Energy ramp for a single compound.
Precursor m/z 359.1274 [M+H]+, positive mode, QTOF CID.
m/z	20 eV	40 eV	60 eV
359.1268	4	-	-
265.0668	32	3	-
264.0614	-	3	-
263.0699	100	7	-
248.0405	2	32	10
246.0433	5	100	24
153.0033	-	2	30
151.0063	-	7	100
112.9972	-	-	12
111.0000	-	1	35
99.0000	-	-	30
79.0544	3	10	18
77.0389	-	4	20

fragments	263.0699 C12H12ClN4O+, 246.0433 C12H9ClN3O+, 111.0000 C6H4Cl+, 79.0544 C6H7+, 77.0389 C6H5+
formula	C18H19ClN4O2
smiles	C1C(CO)C=CC1NC(=O)c1nc(C2CC2)n(-c2ccccc2Cl)n1
